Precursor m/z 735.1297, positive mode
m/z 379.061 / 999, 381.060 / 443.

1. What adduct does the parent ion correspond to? [2M+Na]+
2. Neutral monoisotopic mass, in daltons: 356.0710
3. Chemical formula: C14H17ClN4O3S
4. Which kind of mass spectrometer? Bruker timsTOF Pro 2
5. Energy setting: 20/40/60 eV combined
6. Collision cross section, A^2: 250.8
